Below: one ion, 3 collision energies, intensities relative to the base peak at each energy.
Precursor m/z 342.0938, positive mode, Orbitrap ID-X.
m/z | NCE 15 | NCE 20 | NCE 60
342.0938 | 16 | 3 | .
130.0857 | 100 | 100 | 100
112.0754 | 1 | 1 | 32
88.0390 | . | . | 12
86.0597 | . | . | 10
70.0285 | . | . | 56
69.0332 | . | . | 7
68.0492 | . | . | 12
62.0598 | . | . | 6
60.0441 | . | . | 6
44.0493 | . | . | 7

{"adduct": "[M+H]+", "fragments": "130.0857 C6H12NO2+; 112.0754 C6H10NO+; 88.0390 C3H6NO2+; 86.0597 C4H8NO+; 70.0285 C3H4NO+; 68.0492 C4H6N+", "formula": "C14H19N3O3S2", "smiles": "Cc1sc2nc(SCCCC(=O)NCCO)[nH]c(=O)c2c1C"}
